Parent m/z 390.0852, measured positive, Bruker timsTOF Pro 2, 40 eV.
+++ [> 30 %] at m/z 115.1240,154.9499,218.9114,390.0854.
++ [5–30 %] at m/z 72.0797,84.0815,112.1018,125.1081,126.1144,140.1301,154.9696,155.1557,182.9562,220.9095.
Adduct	[M+H]+
Formula	C15H24BrN3O2S
Smiles	CCN1CCN(C(C)CNS(=O)(=O)c2ccc(Br)cc2)CC1
Name	4-bromo-N-[2-(4-ethylpiperazin-1-yl)propyl]benzene-1-sulfonamide
